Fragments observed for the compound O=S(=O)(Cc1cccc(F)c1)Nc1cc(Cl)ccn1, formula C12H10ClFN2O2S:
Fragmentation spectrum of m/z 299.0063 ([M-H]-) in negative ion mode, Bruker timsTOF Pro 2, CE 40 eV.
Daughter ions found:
mz: [89.014,90.022,95.030,125.999,127.007,189.961]
i: [9,97,38,100,28,4]
Ion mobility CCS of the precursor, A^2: 161.5
